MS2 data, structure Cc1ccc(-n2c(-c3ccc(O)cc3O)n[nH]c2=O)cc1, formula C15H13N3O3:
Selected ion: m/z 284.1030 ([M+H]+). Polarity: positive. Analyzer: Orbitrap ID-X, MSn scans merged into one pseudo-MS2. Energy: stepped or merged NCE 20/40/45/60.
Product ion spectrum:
strong (>30%): 284.1032 214.0977 106.0648
medium (5-30%): 134.0473 124.0391 107.0726 96.0441 95.0601 95.0488 79.0539 77.0383 51.0228
